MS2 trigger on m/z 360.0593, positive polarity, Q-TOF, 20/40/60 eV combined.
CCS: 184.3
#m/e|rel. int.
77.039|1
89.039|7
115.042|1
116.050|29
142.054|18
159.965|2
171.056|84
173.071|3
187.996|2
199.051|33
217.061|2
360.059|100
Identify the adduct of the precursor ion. [M+H]+
If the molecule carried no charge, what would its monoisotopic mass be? 359.0511
Top-ranked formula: C15H13N5O2S2
What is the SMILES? c1(C(=O)Nc2nnc(SCC)s2)nn(-c2ccccc2)ccc1=O
